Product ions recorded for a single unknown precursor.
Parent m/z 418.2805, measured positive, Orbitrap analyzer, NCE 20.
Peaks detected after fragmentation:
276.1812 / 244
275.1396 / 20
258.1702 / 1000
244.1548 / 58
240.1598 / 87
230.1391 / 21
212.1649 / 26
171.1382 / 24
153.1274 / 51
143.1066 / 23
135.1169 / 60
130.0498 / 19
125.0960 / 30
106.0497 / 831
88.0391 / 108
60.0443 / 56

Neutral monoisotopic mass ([M+H]+): 418.2805 - 1.0073 = 417.2732 Da
A 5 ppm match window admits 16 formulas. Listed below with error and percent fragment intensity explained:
C21H39NO7 +1.4 ppm, 99%
C13H37FN9O3P -2.1 ppm, 78%
C19H36FN5O4 -4.6 ppm, 90%
Note: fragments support C21H39NO7 best. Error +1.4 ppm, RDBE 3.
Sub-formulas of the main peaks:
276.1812 C13H26NO5+, loss of C8H14O2
258.1702 C13H24NO4+, loss of C8H16O3
240.1598 C13H22NO3+, loss of C8H18O4
106.0497 C3H8NO3+, loss of C18H32O4
88.0391 C3H6NO2+, loss of C18H34O5
Interpreted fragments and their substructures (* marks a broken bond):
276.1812 *OC(CCCCC(C)C)CC(=O)NC(CO)C(=O)O
258.1702 *C(CCCCC(C)C)CC(=O)NC(CO)C(=O)O
106.0497 *NC(CO)C(=O)O
Correct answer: CC(C)CCCCC(CC(=O)NC(CO)C(=O)O)OC(=O)CC(O)CCC(C)C with formula C21H39NO7
